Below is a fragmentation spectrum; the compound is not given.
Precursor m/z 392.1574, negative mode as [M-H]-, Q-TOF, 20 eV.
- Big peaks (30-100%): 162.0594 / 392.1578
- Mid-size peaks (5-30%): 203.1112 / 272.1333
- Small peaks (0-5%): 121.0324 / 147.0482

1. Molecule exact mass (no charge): 393.1644
2. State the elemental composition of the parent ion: C17H30NO5S2-
3. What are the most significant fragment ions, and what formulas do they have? 272.1333 C13H22NO3S-, 203.1112 C10H19O2S-, 162.0594 C6H12NO2S-
4. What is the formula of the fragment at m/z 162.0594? C6H12NO2S-
5. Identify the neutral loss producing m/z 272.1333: C4H8O2S
6. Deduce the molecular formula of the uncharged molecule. C17H31NO5S2
7. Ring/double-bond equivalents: 3
8. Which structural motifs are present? amide; sulfone
9. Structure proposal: S(=O)(=O)(C1CCCCC1)C(C(=O)N1CCC(C)S(=O)(=O)CC1)C(C)C
10. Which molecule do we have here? 4-[2-(cyclohexanesulfonyl)-3-methylbutanoyl]-7-methyl-1lambda6,4-thiazepane-1,1-dione
